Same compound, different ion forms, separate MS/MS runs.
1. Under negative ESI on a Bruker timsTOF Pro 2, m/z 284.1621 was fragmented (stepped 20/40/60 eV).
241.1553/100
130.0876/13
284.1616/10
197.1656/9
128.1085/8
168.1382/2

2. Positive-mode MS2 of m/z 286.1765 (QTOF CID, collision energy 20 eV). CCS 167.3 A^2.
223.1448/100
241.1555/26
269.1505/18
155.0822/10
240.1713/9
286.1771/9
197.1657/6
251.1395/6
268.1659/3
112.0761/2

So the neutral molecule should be 285.1694 from 284.1621 as [M-H]-; 285.1692 from 286.1765 as [M+H]+.
{"formula": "C13H23N3O4", "fragments": "from the [M+H]+ precursor, 269.1505 C13H21N2O4+, 241.1555 C12H21N2O3+, 240.1713 C12H22N3O2+, 223.1448 C12H19N2O2+, 155.0822 C7H11N2O2+", "smiles": "CCC(C)C(NC(=O)C1CCCN(C(N)=O)C1)C(=O)O"}
